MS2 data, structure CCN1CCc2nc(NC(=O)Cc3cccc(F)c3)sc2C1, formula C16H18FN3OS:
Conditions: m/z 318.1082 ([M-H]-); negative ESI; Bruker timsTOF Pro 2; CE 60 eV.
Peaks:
83.991 7
89.037 5
89.040 22
109.046 100
112.009 3
118.041 6
118.043 8
124.010 5
125.019 40
135.025 6
182.080 5
CCS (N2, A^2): 182.3
